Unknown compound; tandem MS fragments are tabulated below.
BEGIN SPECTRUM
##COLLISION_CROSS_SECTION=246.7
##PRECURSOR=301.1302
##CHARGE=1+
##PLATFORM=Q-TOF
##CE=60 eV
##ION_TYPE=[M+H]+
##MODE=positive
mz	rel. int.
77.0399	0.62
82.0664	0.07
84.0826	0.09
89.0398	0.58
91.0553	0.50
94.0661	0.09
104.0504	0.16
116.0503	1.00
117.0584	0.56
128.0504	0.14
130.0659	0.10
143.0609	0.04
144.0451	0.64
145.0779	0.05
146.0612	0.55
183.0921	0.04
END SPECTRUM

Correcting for [M+H]+, the parent compound comes out at 301.1302 - 1.0073 = 300.1229 Da.
37 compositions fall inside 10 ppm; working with C15H16N4O3 (+2.3 ppm; RDBE 10).
Can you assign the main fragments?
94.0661 C6H8N+, loss of C9H9N3O3
84.0826 C5H10N+, loss of C10H7N3O3
82.0664 C5H8N+, loss of C10H9N3O3
77.0399 C6H5+, loss of C9H12N4O3; phenyl
For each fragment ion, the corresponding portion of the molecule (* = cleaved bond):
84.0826 *N1CCC(*)(C)C1
82.0664 *N1CCC(*)(C)C1
77.0399 *c1ccccc1
Final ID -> CC1(C(=O)O)CCN(C(=O)c2cn(-c3ccccc3)nn2)C1 | C15H16N4O3
